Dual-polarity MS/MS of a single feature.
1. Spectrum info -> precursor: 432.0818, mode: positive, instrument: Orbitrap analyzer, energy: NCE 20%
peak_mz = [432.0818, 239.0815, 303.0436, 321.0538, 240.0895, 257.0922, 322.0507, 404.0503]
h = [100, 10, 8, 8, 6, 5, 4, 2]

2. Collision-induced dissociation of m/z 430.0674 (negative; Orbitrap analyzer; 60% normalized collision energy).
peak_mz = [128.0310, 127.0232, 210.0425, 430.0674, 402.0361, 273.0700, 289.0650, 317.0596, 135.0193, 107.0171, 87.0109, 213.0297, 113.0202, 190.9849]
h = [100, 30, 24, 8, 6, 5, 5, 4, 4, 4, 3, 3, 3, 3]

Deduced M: 431.0745 from 432.0818 as [M+H]+, 431.0747 from 430.0674 as [M-H]-.
FORMULA: C20H15F2N3O4S
FRAGMENTS: from the [M+H]+ precursor, 303.0436 C14H11N2O4S+; 240.0895 C14H12N2O2+; 239.0815 C14H11N2O2+
SMILES: CCN1C(=O)c2cc(S(=O)(=O)Nc3cc(F)ccc3F)ccc2Oc2cccnc21
